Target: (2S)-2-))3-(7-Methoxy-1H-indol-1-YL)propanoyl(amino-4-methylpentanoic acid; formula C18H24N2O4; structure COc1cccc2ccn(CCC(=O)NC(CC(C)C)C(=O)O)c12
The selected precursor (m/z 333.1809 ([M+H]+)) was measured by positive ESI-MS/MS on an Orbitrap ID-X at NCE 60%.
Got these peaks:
[69.070,24]
[86.096,174]
[91.054,30]
[103.054,39]
[117.057,182]
[118.065,69]
[130.065,522]
[132.081,833]
[148.076,311]
[160.076,1000]
